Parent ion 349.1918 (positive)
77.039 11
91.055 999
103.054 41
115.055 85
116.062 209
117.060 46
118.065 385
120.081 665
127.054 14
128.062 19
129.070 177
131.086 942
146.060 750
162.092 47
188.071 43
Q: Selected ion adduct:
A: [M+H]+
Q: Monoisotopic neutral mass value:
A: 348.1838
Q: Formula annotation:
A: C22H24N2O2
Q: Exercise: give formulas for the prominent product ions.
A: 146.060 C9H8NO+; 131.086 C10H11+; 129.070 C10H9+; 120.081 C8H10N+; 118.065 C8H8N+; 116.062 C9H8+; 115.055 C9H7+; 91.055 C7H7+
Q: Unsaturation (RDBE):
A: 12
Q: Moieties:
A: amide; benzene ring
Q: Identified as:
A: 1-acetyl-N-methyl-N-(1,2,3,4-tetrahydronaphthalen-1-yl)-2,3-dihydro-1H-indole-5-carboxamide
Q: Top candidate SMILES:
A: c12ccccc1C(N(C)C(=O)c1ccc3c(c1)CCN3C(C)=O)CCC2
Q: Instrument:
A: Bruker timsTOF Pro 2
Q: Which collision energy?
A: 60 eV
Q: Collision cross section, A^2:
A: 189.4
